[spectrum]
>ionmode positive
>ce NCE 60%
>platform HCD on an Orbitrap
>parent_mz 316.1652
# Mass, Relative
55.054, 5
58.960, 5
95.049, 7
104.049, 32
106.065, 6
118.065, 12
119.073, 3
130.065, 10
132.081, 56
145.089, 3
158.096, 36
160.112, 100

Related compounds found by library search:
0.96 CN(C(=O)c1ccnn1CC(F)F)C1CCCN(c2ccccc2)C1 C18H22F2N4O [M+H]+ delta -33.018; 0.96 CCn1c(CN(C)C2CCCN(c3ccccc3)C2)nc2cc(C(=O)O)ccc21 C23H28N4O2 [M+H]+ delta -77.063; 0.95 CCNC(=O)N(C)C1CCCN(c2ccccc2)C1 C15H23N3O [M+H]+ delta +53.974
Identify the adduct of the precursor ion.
[M+H]+
Predicted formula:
C17H21N3O3
Give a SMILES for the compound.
C1CC(N(C)Cc2nc(C(=O)O)co2)CN(c2ccccc2)C1
